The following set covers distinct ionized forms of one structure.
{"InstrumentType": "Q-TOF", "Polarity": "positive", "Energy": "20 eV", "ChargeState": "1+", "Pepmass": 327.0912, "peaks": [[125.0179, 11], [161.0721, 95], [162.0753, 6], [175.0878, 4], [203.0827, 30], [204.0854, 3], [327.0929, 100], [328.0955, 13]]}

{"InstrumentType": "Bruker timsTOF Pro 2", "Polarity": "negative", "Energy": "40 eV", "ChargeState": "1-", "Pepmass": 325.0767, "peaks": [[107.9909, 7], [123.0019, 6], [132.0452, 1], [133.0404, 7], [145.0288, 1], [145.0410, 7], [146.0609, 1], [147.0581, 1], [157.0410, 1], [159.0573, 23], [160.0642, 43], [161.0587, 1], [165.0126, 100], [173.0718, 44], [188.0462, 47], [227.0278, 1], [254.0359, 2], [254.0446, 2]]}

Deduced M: 326.0839 from 327.0912 as [M+H]+; 326.0840 from 325.0767 as [M-H]-.
formula: C16H14N4O2S
fragments: from the [M+H]+ precursor, 203.0827 C11H11N2O2+, 175.0878 C10H11N2O+, 161.0721 C9H9N2O+, 125.0179 C5H5N2S+
smiles: Cc1[nH]c(=O)c(C#N)c(C)c1CCc1nc(-c2ccsc2)no1
